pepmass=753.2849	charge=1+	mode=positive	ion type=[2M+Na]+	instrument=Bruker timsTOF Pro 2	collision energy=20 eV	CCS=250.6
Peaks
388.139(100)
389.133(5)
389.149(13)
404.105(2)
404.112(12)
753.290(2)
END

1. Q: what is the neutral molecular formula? C19H19N5O3
